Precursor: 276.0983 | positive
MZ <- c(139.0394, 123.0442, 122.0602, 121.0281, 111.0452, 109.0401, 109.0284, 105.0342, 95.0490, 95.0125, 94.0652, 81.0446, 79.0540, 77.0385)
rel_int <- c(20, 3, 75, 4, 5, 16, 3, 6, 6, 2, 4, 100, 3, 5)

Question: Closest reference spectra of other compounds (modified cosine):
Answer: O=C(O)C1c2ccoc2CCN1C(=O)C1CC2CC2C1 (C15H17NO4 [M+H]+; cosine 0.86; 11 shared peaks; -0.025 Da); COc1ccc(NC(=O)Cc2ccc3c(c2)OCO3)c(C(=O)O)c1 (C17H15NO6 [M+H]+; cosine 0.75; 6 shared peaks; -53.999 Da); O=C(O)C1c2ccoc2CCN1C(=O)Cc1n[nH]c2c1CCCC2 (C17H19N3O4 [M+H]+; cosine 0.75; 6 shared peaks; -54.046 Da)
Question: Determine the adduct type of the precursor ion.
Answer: [M+H]+
Question: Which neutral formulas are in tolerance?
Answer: C13H13N3O4 (+1.5 ppm), C9H20F2NO2PS (-3.7 ppm), C16H12F3N (-4.2 ppm), C12H18ClNO4 (-5.1 ppm), C13H16ClF2NO (+7.9 ppm); 30 CHNOPSFCl formulas within 10 ppm
Question: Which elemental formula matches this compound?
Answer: C13H13N3O4
Question: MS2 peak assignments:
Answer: 139.0394 C7H7O3+, 122.0602 C7H8NO+, 109.0401 C5H5N2O+, 105.0342 C7H5O+, 81.0446 C4H5N2+
Question: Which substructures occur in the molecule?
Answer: carboxylic acid, amide, furan, pyrazole
Question: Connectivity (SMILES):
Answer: O=C(O)C1c2ccoc2CCN1C(=O)Cc1ccn[nH]1
Question: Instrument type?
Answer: Bruker timsTOF Pro 2
Question: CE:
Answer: 40 eV
Question: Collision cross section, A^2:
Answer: 159.8
